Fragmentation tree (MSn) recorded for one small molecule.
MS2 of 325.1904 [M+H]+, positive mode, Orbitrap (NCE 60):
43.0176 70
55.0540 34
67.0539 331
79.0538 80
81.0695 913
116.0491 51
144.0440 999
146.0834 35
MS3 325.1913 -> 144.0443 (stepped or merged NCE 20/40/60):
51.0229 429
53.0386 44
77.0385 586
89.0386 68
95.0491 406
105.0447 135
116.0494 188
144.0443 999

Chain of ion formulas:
C20H25N2O2+ -(C11H19NO)-> C9H6NO+
What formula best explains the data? C20H24N2O2
Which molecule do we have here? N-(1-bicyclo[2.2.1]hept-2-ylethyl)-5-methyl-3-phenyl-4-isoxazolecarboxamide
Elucidated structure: Cc1onc(-c2ccccc2)c1C(=O)NC(C)C1CC2CCC1C2
